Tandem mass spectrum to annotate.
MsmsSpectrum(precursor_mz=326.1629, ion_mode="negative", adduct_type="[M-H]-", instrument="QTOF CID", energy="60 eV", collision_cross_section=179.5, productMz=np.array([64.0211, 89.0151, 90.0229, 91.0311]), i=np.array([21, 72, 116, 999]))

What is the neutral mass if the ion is [M-H]-? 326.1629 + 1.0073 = 327.1702 Da.
30 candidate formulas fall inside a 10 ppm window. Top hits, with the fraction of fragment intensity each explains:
C14H22FN5O3 -1.5 ppm, 100%
C17H21N5O2 +2.0 ppm, 100%
C12H22ClN9 +4.6 ppm, 100%
C12H19F2N9 -9.1 ppm, 100%
C15H20F3N5 +9.5 ppm, 100%
Coverage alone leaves C17H21N5O2 and C12H22ClN9 tied. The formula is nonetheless C17H21N5O2 (+2.0 ppm, RDBE 10).
Annotated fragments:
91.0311 C5H3N2-, loss of C12H17N3O2
90.0229 C5H2N2-, loss of C12H18N3O2
89.0151 C5HN2-, loss of C12H19N3O2
Bond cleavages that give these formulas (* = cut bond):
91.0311 *c1ccc(C#N)[nH]1
90.0229 *c1ccc(C#N)[nH]1
89.0151 *c1ccc(C#N)[nH]1
In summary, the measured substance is CCn1nccc1C1OCCCC1CNC(=O)c1ccc(C#N)[nH]1, of composition C17H21N5O2.
